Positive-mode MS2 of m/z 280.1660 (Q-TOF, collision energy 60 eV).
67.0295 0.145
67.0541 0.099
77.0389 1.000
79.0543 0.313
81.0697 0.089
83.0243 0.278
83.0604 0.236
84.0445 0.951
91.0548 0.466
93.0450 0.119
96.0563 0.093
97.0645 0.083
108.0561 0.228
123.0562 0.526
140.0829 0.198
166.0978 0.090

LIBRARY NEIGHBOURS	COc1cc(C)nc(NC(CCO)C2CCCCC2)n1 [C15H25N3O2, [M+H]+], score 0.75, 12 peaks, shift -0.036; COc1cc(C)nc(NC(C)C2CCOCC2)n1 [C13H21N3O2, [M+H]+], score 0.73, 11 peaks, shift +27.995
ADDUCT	[M+H]+
CANDIDATE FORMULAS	C14H21N3O3 (+1.5 ppm), C12H18FN7 (-7.3 ppm), C14H24ClF2N (+7.8 ppm); 10 CHNOPSFCl formulas within 10 ppm
FORMULA	C14H21N3O3
GROUPS	alcohol, methoxy, pyrimidine
SMILES	COc1cc(C)nc(NC2CC(O)C23CCOCC3)n1
